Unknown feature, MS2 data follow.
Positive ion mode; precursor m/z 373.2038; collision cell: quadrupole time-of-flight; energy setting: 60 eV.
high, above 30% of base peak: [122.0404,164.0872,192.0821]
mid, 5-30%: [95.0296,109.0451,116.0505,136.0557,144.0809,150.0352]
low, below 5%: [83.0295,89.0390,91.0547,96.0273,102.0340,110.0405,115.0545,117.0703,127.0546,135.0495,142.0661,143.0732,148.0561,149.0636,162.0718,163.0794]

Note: [M+H]+ assumed; M = 373.2038 - 1.0073 = 372.1965 Da.
Accurate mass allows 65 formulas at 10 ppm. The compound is C20H25FN4O2 (+1.0 ppm, 10 rings plus double bonds).
Key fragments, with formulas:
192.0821 C11H11FNO+, loss of C9H15N3O
164.0872 C10H11FN+, loss of C10H15N3O2
144.0809 C10H10N+, loss of C10H16FN3O2
122.0404 C7H5FN+, loss of C13H21N3O2
109.0451 C7H6F+, loss of C13H20N4O2; fluorobenzyl
Annotation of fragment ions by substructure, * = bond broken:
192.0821 *C(=O)c1ccc(N2CCCC2)c(F)c1
164.0872 *c1ccc(N2CCCC2)c(F)c1
144.0809 *c1ccc(N2CCCC2)c(*)c1
It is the C20H25FN4O2 compound drawn as CCc1n[nH]c(=O)c(CNC(=O)c2ccc(N3CCCC3)c(F)c2)c1CC.
